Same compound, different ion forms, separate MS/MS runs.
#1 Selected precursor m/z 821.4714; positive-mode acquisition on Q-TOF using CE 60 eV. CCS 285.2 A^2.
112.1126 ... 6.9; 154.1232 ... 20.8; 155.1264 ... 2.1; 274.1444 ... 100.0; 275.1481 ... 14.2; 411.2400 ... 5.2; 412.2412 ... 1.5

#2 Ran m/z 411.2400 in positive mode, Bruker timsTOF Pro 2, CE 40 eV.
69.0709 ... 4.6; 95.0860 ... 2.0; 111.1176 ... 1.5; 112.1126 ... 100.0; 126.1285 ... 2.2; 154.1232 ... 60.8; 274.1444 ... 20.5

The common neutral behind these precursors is 410.2321 from 821.4714 as [2M+H]+; 410.2327 from 411.2400 as [M+H]+.
FORMULA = C23H30N4O3
FRAGMENTS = from the [2M+H]+ precursor, 411.2400 C23H31N4O3+, 274.1444 C16H20NO3+, 154.1232 C9H16NO+, 112.1126 C7H14N+
SMILES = CC1CCCC(C)N1C(=O)COc1ccc(C(=O)N2CCC(n3cccn3)C2)cc1
